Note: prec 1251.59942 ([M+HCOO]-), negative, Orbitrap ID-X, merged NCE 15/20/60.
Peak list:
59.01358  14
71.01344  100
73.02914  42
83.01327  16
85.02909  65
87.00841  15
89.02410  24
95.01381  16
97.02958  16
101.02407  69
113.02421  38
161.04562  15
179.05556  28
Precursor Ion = C59H95O28-
Formula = C58H94O26
Class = Steroids and steroid derivatives / Steroidal glycosides
Smiles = CC=C(C)C(=O)OC1C(C)OC(OC2C(C)OC(OC3CCC4(C)C(=CCC5C4CCC4(C)C(C(C)OC6OC(COC7OC(COC8OC(CO)C(O)C(O)C8O)C(O)C(O)C7O)C(O)C(O)C6O)CCC54O)C3)CC2OC)C(O)C1OC
